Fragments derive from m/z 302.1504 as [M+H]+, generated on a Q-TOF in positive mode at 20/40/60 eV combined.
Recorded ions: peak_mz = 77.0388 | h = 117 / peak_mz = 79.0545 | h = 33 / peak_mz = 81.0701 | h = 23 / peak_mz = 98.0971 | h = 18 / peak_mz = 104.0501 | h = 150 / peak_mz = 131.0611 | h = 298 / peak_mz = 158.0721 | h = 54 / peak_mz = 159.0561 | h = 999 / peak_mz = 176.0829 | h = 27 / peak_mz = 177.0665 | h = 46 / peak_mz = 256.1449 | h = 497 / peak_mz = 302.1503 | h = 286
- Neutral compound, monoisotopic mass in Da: 301.1426
- formula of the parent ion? C16H20N3O3+
- Propose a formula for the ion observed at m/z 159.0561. C9H7N2O+
- So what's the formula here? C16H19N3O3
- What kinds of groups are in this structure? carboxylic acid, amide, pyridine, imidazole
- Structure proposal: Cc1ccn2cc(C(=O)NC3(C(=O)O)CCCCC3)nc2c1
- Substance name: 1-{7-methylimidazo[1,2-a]pyridine-2-amido}cyclohexane-1-carboxylic acid
